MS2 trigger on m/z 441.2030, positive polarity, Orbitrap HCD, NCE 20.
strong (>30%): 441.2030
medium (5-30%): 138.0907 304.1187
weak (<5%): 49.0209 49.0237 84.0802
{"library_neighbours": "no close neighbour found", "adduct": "[M+H]+", "neutral_mass": "440.1961", "candidate_formulas": "C25H24N6O2 (-0.8 ppm), C23H34FO3PS (+1.6 ppm), C16H30ClFN6O5 (+1.6 ppm); 86 CHNOPSFCl formulas within 5 ppm", "formula": "C25H24N6O2", "smiles": "C=CC(=O)N1CCCC(n2nc(-c3ccc(Oc4ccccc4)cc3)c3c(N)ncnc32)C1", "name": "Ibrutinib"}
